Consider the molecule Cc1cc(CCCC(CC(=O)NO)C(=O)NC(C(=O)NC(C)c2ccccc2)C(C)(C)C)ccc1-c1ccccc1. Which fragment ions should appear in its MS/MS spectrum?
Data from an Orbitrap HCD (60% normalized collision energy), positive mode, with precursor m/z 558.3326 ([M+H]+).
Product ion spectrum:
86.0962 100 C5H12N+
105.0698 60 C8H9+
69.0697 17 C5H9+
79.0541 2 C6H7+
71.0728 2 C4H9N+
70.0650 2 C4H8N+
95.0489 2 C6H7O+
140.0708 2 C7H10NO2+
71.0854 2 C5H11+
